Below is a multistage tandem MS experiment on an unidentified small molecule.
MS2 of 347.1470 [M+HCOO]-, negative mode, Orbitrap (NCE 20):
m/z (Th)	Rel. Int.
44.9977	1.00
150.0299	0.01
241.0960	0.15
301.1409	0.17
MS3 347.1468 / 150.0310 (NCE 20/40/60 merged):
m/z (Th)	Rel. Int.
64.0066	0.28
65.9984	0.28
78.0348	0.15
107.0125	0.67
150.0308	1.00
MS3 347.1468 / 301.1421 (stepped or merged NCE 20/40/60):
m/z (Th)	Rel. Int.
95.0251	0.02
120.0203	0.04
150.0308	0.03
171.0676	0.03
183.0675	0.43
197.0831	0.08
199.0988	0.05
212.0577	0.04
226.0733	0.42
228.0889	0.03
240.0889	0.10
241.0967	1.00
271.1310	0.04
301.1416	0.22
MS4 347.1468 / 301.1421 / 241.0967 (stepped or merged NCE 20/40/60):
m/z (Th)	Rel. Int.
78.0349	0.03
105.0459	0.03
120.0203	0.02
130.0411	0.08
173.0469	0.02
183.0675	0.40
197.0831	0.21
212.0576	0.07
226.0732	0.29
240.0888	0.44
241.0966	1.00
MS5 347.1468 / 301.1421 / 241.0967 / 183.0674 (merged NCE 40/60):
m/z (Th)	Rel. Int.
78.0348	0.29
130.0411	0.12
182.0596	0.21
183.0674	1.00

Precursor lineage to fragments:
C15H19N6O4-, minus CH2O2 gives C14H17N6O2-, minus C2H6NO gives C12H11N5O-
Formula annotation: C14H18N6O2
Structure, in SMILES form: CCn1nccc1CN(CCO)c1ncnc2onc(C)c12
